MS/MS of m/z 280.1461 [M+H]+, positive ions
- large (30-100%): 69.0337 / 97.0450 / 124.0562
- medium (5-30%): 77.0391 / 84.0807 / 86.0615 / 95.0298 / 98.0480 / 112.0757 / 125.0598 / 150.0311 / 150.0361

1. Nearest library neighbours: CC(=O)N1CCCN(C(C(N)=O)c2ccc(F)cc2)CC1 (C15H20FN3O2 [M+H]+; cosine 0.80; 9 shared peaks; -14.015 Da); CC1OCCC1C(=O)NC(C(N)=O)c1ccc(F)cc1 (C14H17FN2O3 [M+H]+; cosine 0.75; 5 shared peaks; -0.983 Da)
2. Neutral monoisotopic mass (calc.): 279.1383
3. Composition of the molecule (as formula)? C14H18FN3O2
4. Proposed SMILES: CC1NCCC1C(=O)NC(C(N)=O)c1ccc(F)cc1
5. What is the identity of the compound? 2-(4-fluorophenyl)-2-[(2-methylpyrrolidin-3-yl)formamido]acetamide
6. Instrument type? Bruker timsTOF Pro 2
7. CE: 60 eV
8. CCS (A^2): 167.4
